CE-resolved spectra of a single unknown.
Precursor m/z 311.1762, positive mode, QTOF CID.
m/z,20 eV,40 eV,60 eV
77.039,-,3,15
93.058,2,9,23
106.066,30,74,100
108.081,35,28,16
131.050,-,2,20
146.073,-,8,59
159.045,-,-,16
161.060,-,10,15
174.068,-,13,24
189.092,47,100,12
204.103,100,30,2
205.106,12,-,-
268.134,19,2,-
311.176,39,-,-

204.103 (C12H14NO2+) dominates at low energy and 106.066 (C7H8N+) at high energy.
Question: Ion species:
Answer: [M+H]+
Question: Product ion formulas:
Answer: 204.103 C12H14NO2+; 189.092 C12H13O2+; 174.068 C11H10O2+; 161.060 C10H9O2+; 159.045 C10H7O2+; 146.073 C10H10O+; 131.050 C9H7O+; 108.081 C7H10N+
Question: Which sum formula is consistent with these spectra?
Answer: C19H22N2O2
Question: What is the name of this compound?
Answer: [1-(5-methoxy-3-methyl-1-benzofuran-2-yl)ethyl][(2-methylpyridin-3-yl)methyl]amine
Question: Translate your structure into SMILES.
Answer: Cc1c(C(C)NCc2cccnc2C)oc2ccc(OC)cc12
